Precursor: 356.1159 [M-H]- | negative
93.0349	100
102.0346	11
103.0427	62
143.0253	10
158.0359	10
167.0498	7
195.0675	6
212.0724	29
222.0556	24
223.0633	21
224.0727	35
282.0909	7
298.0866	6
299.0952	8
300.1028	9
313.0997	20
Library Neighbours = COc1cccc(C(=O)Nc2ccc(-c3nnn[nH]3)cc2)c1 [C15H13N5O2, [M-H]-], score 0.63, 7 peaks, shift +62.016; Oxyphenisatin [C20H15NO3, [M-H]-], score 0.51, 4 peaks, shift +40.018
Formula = C20H15N5O2
Fragments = 212.0724 C13H10NO2-; 167.0498 C12H7O-; 103.0427 C7H5N-; 102.0346 C7H4N-; 93.0349 C6H5O-
Smiles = O=C(Nc1cccc(-c2nnn[nH]2)c1)c1cccc(Oc2ccccc2)c1
Instrument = Bruker timsTOF Pro 2
Collision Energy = 40 eV
Ccs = 180.7
